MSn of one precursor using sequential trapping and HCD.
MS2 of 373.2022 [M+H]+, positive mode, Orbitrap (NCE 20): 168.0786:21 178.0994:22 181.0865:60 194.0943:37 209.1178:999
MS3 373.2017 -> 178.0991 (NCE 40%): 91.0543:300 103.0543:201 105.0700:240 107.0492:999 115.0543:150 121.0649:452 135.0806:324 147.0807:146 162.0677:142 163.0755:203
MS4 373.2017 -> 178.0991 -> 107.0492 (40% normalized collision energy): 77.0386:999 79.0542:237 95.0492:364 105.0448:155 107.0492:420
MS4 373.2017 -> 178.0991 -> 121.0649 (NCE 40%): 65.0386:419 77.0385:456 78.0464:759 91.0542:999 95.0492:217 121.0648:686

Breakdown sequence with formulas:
C22H29O5+ -(C11H15O3)-> C11H14O2+ -(C4H7O)-> C7H7O+
C22H29O5+ -(C11H15O3)-> C11H14O2+ -(C3H5O)-> C8H9O+
formula	C22H28O5
smiles	C=CCc1ccc(OC(C)Cc2cc(OC)c(OC)c(OC)c2)c(OC)c1
